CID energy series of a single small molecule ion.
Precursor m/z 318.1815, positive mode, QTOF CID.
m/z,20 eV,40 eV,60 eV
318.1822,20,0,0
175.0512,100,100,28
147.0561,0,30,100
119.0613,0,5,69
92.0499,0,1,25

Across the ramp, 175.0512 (C9H7N2O2+) is the base peak at the low end and 147.0561 (C8H7N2O+) at the high end.
ADDUCT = [M+H]+
FRAGMENTS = 175.0512 C9H7N2O2+, 147.0561 C8H7N2O+, 119.0613 C7H7N2+, 92.0499 C6H6N+
FORMULA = C17H23N3O3
SMILES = CCOCC1CCCN(C(=O)c2ccc3c(c2)[nH]c(=O)n3C)C1
